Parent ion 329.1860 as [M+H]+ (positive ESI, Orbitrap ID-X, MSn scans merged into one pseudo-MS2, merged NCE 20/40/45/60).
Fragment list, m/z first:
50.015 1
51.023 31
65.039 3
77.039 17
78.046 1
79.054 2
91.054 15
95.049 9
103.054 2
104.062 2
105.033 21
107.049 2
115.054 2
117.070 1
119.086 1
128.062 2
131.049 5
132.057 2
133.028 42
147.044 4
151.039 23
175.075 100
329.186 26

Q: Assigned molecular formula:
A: C19H24N2O3
Q: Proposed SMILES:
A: CC1(C)COc2c(C(=O)N3CCC4(CC3)CNC(=O)C4)cccc21
Q: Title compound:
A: 8-(3,3-dimethyl-2,3-dihydro-1-benzofuran-7-carbonyl)-2,8-diazaspiro[4.5]decan-3-one
